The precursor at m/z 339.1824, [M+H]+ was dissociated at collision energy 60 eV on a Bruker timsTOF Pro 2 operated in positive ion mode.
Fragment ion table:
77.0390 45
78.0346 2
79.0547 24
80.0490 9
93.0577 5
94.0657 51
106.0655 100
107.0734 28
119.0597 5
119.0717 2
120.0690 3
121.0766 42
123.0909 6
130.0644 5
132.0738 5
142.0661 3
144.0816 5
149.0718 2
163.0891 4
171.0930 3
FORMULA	C19H22N4O2
SMILES	Cc1cnccc1CNC(=O)C1CC1C(=O)NCc1ccncc1C
